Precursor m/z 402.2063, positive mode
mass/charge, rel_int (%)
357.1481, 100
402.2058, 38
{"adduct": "[M+H]+", "formula": "C21H28ClN5O", "fragments": "357.1481 C19H22ClN4O+", "smiles": "CN(C)CCN(Cc1cccc(Cl)c1)C(=O)C1CCN(c2cnccn2)CC1", "instrument": "Bruker timsTOF Pro 2", "collision_energy": "20 eV", "ccs": "204.1"}
